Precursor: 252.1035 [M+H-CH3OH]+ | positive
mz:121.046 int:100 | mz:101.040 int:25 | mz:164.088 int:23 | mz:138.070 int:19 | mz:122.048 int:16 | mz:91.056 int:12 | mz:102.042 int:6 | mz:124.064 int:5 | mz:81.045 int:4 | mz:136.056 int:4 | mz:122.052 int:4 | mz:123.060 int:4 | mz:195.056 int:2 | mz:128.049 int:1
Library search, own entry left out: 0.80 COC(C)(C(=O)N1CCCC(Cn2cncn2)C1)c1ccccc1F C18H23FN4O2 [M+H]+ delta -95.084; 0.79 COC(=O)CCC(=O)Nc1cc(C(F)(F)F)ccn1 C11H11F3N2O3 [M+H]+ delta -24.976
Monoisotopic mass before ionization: 283.1220
From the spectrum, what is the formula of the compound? C14H18FNO4
Ring/double-bond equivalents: 6
Detected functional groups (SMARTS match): carboxylic acid, amide, methoxy, benzene ring, aryl fluoride
Output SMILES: COC(C)(C(=O)NC(C)CC(=O)O)c1ccccc1F
Can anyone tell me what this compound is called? 3-[2-(2-fluorophenyl)-2-methoxypropanamido]butanoic acid
Which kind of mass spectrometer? Bruker timsTOF Pro 2
Energy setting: 40 eV
Collision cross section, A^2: 160.3
